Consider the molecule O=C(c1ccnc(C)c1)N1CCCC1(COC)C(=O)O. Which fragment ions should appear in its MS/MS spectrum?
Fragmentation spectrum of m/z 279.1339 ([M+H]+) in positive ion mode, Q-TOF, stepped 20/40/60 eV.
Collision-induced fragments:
above 30% of base peak	175.1235 [C11H15N2+] 279.1346 [C14H19N2O4+]
5-30%	93.0578 [C6H7N+] 107.0734 235.1445 [C13H19N2O2+] 94.0652 [C6H8N+] 158.0965 251.1394 [C13H19N2O3+] 132.0795
below 5%	92.0501 [C6H6N+] 120.0811 146.0941 [C7H14O3+] 120.0448 [C7H6NO+] 173.1076 [C11H13N2+] 144.0807
